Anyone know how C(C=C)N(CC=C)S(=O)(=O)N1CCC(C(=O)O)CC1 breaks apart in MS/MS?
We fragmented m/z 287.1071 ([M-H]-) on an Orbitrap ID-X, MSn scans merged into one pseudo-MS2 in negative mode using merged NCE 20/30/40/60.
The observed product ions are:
major: 287.1064 [C12H19N2O4S-], 148.0433 [C5H10NO2S-], 64.9701 [HO2S-], 63.9623 [O2S-]. moderate: 190.0177 [C6H8NO4S-], 160.0431 [C6H10NO2S-], 128.0717 [C6H10NO2-], 110.0611 [C6H8NO-], 79.9571 [O3S-], 41.9984. minor: 80.9649.
